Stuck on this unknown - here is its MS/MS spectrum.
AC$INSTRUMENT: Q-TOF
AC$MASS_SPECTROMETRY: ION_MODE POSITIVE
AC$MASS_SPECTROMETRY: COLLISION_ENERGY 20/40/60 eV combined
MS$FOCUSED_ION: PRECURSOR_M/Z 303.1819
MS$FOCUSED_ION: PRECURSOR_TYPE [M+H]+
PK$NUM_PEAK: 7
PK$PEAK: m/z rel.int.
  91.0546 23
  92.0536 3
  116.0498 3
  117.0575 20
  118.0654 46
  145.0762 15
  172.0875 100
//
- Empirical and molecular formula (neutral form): C16H22N4O2
- Structure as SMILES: CCOC1COCC1NCc1ccc(-n2cncn2)c(C)c1
